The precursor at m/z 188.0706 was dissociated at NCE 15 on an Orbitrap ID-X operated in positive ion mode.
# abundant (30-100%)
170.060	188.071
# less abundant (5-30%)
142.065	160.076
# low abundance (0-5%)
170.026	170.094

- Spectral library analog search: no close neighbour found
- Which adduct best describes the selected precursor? [M+H]+
- Which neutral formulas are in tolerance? C11H9NO2 (0.0 ppm), C6H10ClN5 (+4.5 ppm), C6H12F3NS (-5.0 ppm)
- Which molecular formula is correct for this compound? C11H9NO2
- Parent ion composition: C11H10NO2+
- Tentative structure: O=C(O)Cc1cccc2cccnc12
- What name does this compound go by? Quinolin-8-yl-acetic acid
